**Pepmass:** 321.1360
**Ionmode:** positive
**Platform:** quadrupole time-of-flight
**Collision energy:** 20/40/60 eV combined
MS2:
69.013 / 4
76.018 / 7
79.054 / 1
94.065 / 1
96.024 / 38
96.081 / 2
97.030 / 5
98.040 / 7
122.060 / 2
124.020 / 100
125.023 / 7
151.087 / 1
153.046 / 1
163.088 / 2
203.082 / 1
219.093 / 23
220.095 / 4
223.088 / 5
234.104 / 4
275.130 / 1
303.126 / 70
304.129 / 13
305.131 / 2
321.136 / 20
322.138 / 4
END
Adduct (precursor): [M+H]+
Key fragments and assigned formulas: 303.126 C15H16FN4O2+; 124.020 C6H3FNO+; 96.024 C5H3FN+
What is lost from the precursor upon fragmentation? H2O (water) to 303.126
Molecular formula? C15H17FN4O3
Predicted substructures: amide, alcohol, pyridine, piperidine, aryl fluoride
Substance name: 1-(3-fluoropyridine-4-carbonyl)-3-[(3-methyl-1,2,4-oxadiazol-5-yl)methyl]piperidin-3-ol
Report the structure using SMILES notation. Cc1noc(CC2(O)CCCN(C(=O)c3ccncc3F)C2)n1
